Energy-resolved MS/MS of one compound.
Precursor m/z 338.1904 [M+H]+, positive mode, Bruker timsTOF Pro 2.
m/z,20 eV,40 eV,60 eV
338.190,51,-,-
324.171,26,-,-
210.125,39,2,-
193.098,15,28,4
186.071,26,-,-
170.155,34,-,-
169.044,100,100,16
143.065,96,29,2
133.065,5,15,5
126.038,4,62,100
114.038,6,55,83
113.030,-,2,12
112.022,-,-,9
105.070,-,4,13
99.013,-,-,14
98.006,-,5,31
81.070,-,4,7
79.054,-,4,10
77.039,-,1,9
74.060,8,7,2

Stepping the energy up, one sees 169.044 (C7H9N2OS+) lose its lead to 126.038 (C6H8NS+).
1. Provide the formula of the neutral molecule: C17H27N3O2S
2. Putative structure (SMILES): CC(CNC(=O)NC1CCOC2(CCCCC2)C1)c1nccs1
